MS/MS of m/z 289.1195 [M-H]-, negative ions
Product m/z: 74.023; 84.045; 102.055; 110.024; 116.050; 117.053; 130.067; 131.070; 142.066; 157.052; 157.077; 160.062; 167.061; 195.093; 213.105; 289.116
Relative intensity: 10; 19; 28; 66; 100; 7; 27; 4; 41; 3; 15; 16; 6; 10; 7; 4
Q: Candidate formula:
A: C15H18N2O4
Q: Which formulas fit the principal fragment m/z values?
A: 142.066 C10H8N-, 130.067 C9H8N-, 116.050 C8H6N-, 110.024 C5H4NO2-, 102.055 C4H8NO2-
Q: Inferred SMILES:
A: COC(C)C(=O)NC(Cc1c[nH]c2ccccc12)C(=O)O
Q: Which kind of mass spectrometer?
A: Bruker timsTOF Pro 2
Q: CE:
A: 40 eV
Q: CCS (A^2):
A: 168.9
